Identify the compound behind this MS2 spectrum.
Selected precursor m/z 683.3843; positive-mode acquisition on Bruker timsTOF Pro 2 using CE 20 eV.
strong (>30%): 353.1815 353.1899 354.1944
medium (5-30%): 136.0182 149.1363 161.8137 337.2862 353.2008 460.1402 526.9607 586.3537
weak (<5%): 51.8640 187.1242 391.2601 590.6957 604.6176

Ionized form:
[2M+Na]+
Top-ranked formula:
C16H30N2O3S
Anyone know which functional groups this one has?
amide, sulfone, secondary amine
Identify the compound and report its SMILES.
CC(NC1CC(C)(C)CC1C)C(=O)NCC1CCS(=O)(=O)C1
